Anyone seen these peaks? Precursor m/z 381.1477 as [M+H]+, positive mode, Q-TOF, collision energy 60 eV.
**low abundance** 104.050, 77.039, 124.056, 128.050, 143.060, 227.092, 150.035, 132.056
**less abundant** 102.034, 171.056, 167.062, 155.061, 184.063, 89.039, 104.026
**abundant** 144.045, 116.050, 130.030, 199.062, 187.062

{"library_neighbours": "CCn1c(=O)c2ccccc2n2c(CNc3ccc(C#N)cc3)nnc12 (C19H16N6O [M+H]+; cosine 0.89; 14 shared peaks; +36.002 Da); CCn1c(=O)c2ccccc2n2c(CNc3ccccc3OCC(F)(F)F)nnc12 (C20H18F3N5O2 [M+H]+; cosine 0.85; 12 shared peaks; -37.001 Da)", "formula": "C19H17FN6O2", "fragments": "199.062 C10H7N4O+, 187.062 C9H7N4O+, 102.034 C7H4N+", "diagnostic_ions": "77.039 = phenyl", "smiles": "c1ccc2c(c1)c(=O)n(CC)c1nnc(CNc3ccc(C(N)=O)c(F)c3)n21"}
